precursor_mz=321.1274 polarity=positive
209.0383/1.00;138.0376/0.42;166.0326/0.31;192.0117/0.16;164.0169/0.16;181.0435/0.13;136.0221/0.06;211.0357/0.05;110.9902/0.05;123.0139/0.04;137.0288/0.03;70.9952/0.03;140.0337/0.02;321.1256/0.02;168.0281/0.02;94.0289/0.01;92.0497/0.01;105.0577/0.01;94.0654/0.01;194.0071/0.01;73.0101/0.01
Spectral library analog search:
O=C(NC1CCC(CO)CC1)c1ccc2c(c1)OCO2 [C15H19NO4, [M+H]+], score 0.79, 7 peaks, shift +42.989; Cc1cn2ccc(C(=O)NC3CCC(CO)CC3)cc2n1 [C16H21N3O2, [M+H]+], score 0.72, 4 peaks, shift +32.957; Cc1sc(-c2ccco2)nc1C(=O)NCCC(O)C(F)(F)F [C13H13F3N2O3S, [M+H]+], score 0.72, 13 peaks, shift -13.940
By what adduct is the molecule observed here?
[M+H]+
Elemental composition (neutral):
C16H20N2O3S
How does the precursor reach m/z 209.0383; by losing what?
C7H12O
Proposed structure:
C1COCCC1(CC)NC(=O)c1nc(-c2ccco2)sc1C
State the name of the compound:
N-(4-ethyloxan-4-yl)-2-(furan-2-yl)-5-methyl-1,3-thiazole-4-carboxamide
Instrument:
Bruker timsTOF Pro 2
Energy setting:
40 eV
CCS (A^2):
178.2
